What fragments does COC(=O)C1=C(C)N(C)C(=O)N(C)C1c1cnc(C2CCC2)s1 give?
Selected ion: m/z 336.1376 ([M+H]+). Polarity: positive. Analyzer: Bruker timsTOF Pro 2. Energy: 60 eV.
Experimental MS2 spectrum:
faint, ≤ 5 %	82.0286 [C4H4NO+] / 114.0175 / 137.0716 [C7H9N2O+] / 140.0529 [C7H10NS+]
moderate, 5–30 %	67.0180 [C4H3O+] / 80.0498 [C5H6N+] / 197.0922 [C9H13N2O3+]
intense, > 30 %	108.0447 [C6H6NO+] / 112.0220 [C5H6NS+] / 165.0666 [C8H9N2O2+]
